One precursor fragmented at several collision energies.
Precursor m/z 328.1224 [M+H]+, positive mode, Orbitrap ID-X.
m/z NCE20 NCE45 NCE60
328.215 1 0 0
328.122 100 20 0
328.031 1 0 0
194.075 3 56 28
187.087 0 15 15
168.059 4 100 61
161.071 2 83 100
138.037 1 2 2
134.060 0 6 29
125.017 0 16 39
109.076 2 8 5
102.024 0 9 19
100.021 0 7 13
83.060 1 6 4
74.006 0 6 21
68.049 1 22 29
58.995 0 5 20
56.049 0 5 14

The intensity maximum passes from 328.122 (C16H18N5OS+) at low energy to 161.071 (C9H9N2O+) at high energy.
fragments	194.075 C9H12N3S+, 187.087 C11H11N2O+, 168.059 C7H10N3S+, 161.071 C9H9N2O+, 125.017 C5H5N2S+, 68.049 C4H6N+, 56.049 C3H6N+
formula	C16H17N5OS
smiles	c1ccc2oc(N3CCN(c4nnc(C5CC5)s4)CC3)nc2c1
name	2-[4-(5-cyclopropyl-1,3,4-thiadiazol-2-yl)piperazin-1-yl]-1,3-benzoxazole
